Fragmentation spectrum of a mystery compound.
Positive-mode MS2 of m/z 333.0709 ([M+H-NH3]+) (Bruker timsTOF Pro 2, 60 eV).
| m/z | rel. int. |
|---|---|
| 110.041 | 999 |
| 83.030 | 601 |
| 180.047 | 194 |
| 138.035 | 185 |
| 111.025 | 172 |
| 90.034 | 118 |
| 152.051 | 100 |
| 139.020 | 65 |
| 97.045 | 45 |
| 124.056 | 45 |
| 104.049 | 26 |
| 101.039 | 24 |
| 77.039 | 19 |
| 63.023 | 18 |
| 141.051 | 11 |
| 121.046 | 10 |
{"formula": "C16H16FN3O3S", "smiles": "CC(=O)Nc1ccc(F)c(C(=O)Nc2sc(C)c(C)c2C(N)=O)c1", "name": "2-(5-acetamido-2-fluorobenzamido)-4,5-dimethylthiophene-3-carboxamide"}
